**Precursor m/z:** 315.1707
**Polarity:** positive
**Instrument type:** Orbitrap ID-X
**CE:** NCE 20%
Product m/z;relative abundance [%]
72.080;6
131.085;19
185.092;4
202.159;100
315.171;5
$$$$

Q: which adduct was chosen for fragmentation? [M+H]+. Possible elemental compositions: C18H22N2O3 (+1.2 ppm), C13H25F3N2OS (-1.7 ppm), C14H26F3O2P (+3.7 ppm); 19 CHNOPSFCl formulas within 5 ppm. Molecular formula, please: C18H22N2O3. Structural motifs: carboxylic acid; tertiary amine; benzene ring. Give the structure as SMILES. CCCN(Cc1nc(C(=O)O)co1)C1CCc2ccccc2C1. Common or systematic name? 2-{[propyl(1,2,3,4-tetrahydronaphthalen-2-yl)amino]methyl}-1,3-oxazole-4-carboxylic acid.
